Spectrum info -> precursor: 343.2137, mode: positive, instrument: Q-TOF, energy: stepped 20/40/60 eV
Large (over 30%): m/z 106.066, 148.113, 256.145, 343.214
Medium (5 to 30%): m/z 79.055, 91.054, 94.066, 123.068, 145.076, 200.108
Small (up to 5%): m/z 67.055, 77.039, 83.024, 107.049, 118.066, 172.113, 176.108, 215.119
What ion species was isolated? [M+H]+. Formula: C19H26N4O2. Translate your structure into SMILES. Cc1noc(C2CCCN(C(C(=O)NC(C)C)c3ccccc3)C2)n1.
